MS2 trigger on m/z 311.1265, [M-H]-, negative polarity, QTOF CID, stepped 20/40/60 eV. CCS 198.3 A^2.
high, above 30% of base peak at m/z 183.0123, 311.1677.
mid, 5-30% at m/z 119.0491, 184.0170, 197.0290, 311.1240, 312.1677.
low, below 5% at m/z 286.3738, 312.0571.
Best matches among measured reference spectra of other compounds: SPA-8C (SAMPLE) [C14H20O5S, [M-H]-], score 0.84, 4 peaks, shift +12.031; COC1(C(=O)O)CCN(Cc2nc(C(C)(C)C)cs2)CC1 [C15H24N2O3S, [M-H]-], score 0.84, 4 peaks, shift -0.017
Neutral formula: C15H16N6O2
What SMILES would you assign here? NC(=O)c1ccc(C(=O)N2CCN(c3cnccn3)CC2)nc1
